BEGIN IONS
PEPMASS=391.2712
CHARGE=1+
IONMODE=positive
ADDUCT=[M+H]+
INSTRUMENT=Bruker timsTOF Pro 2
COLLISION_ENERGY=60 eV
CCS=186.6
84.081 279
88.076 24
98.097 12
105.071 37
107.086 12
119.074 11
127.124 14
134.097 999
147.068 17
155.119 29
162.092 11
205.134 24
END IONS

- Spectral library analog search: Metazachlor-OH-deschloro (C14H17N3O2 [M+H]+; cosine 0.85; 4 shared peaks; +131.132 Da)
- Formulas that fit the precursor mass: C18H35FN4O4 (-0.8 ppm), C21H34N4O3 (+2.1 ppm), C19H31FN8 (-4.2 ppm), C21H34F4N2 (-4.8 ppm), C16H32F2N8O (-7.2 ppm); 24 CHNOPSFCl formulas within 10 ppm
- What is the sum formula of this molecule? C21H34N4O3
- Which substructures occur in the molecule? amide, tertiary amine, benzene ring, morpholine
- Predicted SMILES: Cc1cccc(NC(=O)CN(C)CC(=O)NCC(C)(C)N2CCOCC2)c1C
- Name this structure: 2-({[(2,3-dimethylphenyl)carbamoyl]methyl}(methyl)amino)-N-[2-methyl-2-(morpholin-4-yl)propyl]acetamide
